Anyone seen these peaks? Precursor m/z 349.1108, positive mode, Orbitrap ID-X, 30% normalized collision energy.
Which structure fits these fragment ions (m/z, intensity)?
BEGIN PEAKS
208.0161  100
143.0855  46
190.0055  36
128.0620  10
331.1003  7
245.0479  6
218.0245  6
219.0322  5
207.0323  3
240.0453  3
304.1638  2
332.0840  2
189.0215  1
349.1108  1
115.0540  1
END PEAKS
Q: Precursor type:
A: [M+H-H2O]+
Q: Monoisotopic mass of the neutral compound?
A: 366.1135
Q: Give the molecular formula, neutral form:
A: C21H19ClN2O2
Q: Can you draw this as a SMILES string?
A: O=C(NCC1(C(O)c2ccccc2)CC1)c1cc(Cl)cc2cccnc12
